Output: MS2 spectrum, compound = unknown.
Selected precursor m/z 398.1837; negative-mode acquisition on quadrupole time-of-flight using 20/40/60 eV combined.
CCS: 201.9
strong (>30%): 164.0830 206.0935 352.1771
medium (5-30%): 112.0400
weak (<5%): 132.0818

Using [M+HCOO]-, the arithmetic 398.1837 - 44.9982 gives 353.1855 Da for M.
Mass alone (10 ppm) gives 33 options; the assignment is C19H23N5O2, error +0.9 ppm, RDBE 11.
MS2 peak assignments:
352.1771 C19H22N5O2-, loss of formic acid from the adduct (CH2O2)
206.0935 C10H12N3O2-, loss of C10H12N2O2
164.0830 C8H10N3O-, loss of C12H14N2O3
112.0400 C5H6NO2-, loss of C15H18N4O2
Taken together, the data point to Cn1cc(CNC(=O)C2CCC(=O)N(C3CC3)C2c2ccncc2)cn1 (C19H23N5O2).
